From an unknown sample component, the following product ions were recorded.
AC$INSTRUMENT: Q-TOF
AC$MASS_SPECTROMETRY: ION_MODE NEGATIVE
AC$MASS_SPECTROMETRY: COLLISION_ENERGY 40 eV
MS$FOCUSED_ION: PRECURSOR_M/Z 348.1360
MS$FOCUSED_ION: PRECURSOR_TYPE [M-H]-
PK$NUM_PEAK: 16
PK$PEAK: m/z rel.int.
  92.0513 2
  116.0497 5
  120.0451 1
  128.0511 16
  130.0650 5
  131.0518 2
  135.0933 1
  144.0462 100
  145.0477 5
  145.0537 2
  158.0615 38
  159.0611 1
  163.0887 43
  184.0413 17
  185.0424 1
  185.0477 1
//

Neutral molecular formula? C20H19N3O3. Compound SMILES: c1cc(=O)n(CC(=O)Nc2cccc(C(=O)N(C)C)c2)c2ccccc12.
